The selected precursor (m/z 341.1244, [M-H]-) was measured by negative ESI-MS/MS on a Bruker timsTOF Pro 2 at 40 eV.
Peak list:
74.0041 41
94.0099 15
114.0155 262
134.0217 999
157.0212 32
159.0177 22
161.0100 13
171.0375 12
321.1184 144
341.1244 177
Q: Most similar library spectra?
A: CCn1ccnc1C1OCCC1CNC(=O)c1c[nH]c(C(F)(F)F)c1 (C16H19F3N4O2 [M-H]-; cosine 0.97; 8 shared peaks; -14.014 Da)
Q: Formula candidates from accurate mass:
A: C16H22O8 (+0.6 ppm), C14H24F2O5S (+1.2 ppm), C11H23ClN4O6 (+3.1 ppm), C15H17F3N4O2 (+3.8 ppm), C14H21F3O6 (+7.8 ppm); 65 CHNOPSFCl formulas within 10 ppm
Q: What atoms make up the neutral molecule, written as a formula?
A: C15H17F3N4O2
Q: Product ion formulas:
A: 321.1184 C15H15F2N4O2-, 134.0217 C5H3F3N-, 114.0155 C5H2F2N-, 74.0041 C5N-
Q: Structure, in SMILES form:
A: FC(F)(F)c1cc(C(=O)NCC2CCOC2c2nccn2C)c[nH]1
